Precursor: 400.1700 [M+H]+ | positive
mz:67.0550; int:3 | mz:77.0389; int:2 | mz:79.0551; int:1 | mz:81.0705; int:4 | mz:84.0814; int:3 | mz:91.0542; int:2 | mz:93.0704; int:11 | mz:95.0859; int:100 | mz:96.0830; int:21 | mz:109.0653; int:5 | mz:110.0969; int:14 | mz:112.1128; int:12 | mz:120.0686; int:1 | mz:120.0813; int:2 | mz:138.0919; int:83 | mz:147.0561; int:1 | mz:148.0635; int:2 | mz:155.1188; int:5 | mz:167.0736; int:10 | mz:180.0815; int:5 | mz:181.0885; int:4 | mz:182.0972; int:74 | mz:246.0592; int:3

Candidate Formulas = C20H30ClNO3S (-1.9 ppm), C21H25N3O3S (+2.7 ppm), C17H25N3O8 (-3.6 ppm), C26H25NOS (-7.4 ppm); 109 CHNOPSFCl formulas within 10 ppm
Formula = C21H25N3O3S
Fragments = 138.0919 C8H12NO+, 96.0830 C6H10N+, 95.0859 C7H11+
Smiles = O=C(NCc1ccccc1NS(=O)(=O)c1ccccc1)N1CCCC12CCC2
Instrument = Bruker timsTOF Pro 2
Collision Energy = 40 eV
Ccs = 192.2
